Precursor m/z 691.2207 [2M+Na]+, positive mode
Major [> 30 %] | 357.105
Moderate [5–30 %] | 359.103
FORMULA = C17H19FN2O2S
INSTRUMENT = Bruker timsTOF Pro 2
COLLISION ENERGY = stepped 20/40/60 eV
CCS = 264.2
